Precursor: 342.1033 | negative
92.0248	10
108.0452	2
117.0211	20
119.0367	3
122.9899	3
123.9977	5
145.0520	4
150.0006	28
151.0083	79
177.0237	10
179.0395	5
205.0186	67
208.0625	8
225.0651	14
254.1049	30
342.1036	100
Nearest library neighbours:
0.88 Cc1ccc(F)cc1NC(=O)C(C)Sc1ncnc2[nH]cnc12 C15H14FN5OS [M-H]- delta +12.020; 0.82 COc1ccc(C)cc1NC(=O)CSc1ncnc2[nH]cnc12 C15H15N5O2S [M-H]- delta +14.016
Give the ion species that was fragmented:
[M-H]-
Which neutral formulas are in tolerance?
C17H23Cl2NO2 (0.0 ppm), C16H17N5O2S (+0.8 ppm), C15H22ClN3O2S (-4.5 ppm), C9H19F5N3O3P (+6.3 ppm); 70 CHNOPSFCl formulas within 10 ppm
Formula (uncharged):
C16H17N5O2S
Can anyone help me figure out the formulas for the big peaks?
205.0186 C8H5N4OS-, 179.0395 C7H7N4S-, 177.0237 C7H5N4S-, 151.0083 C5H3N4S-, 119.0367 C5H3N4-, 117.0211 C5HN4-
Give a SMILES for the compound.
CCOc1ccccc1NC(=O)C(C)Sc1ncnc2[nH]cnc12
Instrument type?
Bruker timsTOF Pro 2
CE:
20/40/60 eV combined
CCS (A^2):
175.4
